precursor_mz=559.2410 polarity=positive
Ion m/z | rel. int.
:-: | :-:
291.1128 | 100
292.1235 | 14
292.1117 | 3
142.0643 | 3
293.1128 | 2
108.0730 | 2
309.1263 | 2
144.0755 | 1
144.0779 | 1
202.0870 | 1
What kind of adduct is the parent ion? [2M+Na]+. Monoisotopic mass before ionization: 268.1245. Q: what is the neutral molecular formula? C13H20N2O2S. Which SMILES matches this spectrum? Cc1ccc(NS(=O)(=O)N2CCCCC2)cc1C. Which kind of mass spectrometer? Bruker timsTOF Pro 2. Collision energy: 40 eV. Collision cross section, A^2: 248.1.
